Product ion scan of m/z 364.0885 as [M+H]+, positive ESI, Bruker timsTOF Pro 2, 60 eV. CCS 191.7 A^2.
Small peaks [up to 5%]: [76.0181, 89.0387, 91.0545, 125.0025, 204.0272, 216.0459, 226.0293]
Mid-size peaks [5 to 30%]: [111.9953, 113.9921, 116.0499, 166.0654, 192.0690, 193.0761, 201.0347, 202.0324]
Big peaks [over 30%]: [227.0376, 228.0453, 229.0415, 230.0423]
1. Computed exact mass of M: 363.0808
2. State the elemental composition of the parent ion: C17H19ClN3O2S+
3. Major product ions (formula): 227.0376 C13H8ClN2+, 193.0761 C13H9N2+, 192.0690 C13H8N2+
4. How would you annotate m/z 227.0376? C13H8ClN2+
5. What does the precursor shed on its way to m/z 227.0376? C4H11NO2S
6. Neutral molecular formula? C17H18ClN3O2S
7. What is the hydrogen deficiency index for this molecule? 10
8. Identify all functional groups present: sulfonamide; benzene ring; pyridine; imidazole; aryl chloride
9. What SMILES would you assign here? CCN(CC)S(=O)(=O)c1ccc(-c2cn3cc(Cl)ccc3n2)cc1
10. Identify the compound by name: 4-{6-chloroimidazo[1,2-a]pyridin-2-yl}-N,N-diethylbenzene-1-sulfonamide
